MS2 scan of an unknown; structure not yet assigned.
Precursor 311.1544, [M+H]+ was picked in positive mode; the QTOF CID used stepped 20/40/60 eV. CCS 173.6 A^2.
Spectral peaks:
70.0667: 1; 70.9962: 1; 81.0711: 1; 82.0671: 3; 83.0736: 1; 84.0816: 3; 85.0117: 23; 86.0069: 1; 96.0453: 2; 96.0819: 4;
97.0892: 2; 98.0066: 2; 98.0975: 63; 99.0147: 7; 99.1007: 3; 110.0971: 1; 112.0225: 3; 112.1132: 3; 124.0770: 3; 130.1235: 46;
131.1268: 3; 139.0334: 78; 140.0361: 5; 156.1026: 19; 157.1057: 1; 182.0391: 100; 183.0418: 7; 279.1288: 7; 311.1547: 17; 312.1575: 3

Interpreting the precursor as [M+H]+ gives M = 311.1544 - 1.0073, i.e. 310.1471 Da.
Within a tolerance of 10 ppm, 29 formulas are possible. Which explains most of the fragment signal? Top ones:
C14H22N4O2S +2.5 ppm, 94%
C13H24ClFN2O3 +3.8 ppm, 83%
C12H24FN2O4P +4.4 ppm, 85%
C11H20F2N4O4 +6.0 ppm, 85%
C16H23ClN2O2 +7.5 ppm, 65%
The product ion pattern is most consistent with C14H22N4O2S (mass error +2.5 ppm, RDBE 6).
Fragment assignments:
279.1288 C13H19N4OS+, loss of methanol (CH4O)
182.0391 C7H8N3OS+, loss of C7H15NO
156.1026 C8H14NO2+, loss of C6H9N3S
139.0334 C6H7N2S+, loss of C8H16N2O2
130.1235 C7H16NO+, loss of C7H7N3OS
98.0975 C6H12N+, loss of C8H11N3O2S
96.0819 C6H10N+, loss of C8H13N3O2S
The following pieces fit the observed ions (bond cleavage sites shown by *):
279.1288 *C1(C)CCCN(C(=O)NCc2nnc(C3CC3)s2)C1
182.0391 *C(=O)NCc1nnc(C2CC2)s1
156.1026 *C(=O)N1CCCC(C)(OC)C1
139.0334 *Cc1nnc(C2CC2)s1
It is N-[(5-cyclopropyl-1,3,4-thiadiazol-2-yl)methyl]-3-methoxy-3-methylpiperidine-1-carboxamide, C14H22N4O2S; SMILES string O(C)C1(C)CCCN(C(=O)NCc2nnc(C3CC3)s2)C1.
Why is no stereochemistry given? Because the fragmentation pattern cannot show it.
